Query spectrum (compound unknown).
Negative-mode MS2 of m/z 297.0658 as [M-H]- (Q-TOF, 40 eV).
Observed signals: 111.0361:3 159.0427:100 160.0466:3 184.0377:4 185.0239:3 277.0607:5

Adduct [M-H]- -> M = 297.0658 + 1.0073 = 298.0731 Da
Candidate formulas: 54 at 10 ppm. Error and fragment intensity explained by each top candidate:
C14H10F4N2O +0.5 ppm, 100%
C8H12F2N4O6 +2.0 ppm, 100%
C9H8F2N8O2 -2.5 ppm, 100%
Fragment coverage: C14H10F4N2O equals C8H12F2N4O6. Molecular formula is C14H10F4N2O (+0.5 ppm, RDBE 9).
Fragment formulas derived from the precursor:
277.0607 C14H8F3N2O-, loss of hydrogen fluoride (FH)
185.0239 C9H4F3O-, loss of C5H5FN2
184.0377 C9H5F3N-, loss of C5H4FNO
159.0427 C8H6F3-, loss of C6H3FN2O
Observed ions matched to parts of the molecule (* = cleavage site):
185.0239 *C(=O)Cc1cccc(C(F)(F)F)c1
159.0427 *Cc1cccc(C(F)(F)F)c1
Identified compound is N-(3-fluoropyridin-4-yl)-2-[3-(trifluoromethyl)phenyl]acetamide; C14H10F4N2O; C(=O)(Cc1cccc(C(F)(F)F)c1)Nc1ccncc1F
